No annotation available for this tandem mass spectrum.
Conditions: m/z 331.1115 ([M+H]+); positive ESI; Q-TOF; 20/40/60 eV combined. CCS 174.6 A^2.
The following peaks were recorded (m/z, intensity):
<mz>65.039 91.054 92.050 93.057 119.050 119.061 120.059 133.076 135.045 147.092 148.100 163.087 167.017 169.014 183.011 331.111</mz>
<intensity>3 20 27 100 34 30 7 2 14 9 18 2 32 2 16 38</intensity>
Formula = C17H18N2O3S
Smiles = c1ccnc(CN(C2CC2)S(=O)(=O)c2ccc3c(c2)CCO3)c1
Name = N-cyclopropyl-N-[(pyridin-2-yl)methyl]-2,3-dihydro-1-benzofuran-5-sulfonamide
